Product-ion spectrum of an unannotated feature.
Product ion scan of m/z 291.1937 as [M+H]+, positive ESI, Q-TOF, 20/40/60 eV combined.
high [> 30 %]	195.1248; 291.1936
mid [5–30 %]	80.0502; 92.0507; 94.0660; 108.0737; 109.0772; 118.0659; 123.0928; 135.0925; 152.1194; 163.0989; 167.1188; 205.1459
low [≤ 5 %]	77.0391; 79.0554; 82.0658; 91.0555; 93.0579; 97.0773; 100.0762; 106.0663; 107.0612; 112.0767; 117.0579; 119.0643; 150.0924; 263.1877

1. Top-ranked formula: C14H22N6O
2. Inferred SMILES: COC1CN(CCn2nc(C)cc2C)CC1c1c[nH]nn1
3. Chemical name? 4-[(3S,4S)-1-[2-(3,5-dimethyl-1H-pyrazol-1-yl)ethyl]-4-methoxypyrrolidin-3-yl]-1H-1,2,3-triazole
